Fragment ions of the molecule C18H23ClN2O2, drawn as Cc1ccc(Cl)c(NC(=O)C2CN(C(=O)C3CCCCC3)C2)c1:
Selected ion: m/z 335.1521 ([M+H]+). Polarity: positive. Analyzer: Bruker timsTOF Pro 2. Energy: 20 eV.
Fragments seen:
-----
{225.080, 1000} [C11H14ClN2O+]
{335.153, 698} [C18H24ClN2O2+]
{196.053, 288} [C10H11ClNO+]
{83.086, 178} [C6H11+]
{154.043, 64} [C8H9ClN+]
{226.063, 47}
{208.053, 40} [C11H11ClNO+]
{111.081, 29} [C7H11O+]
-----
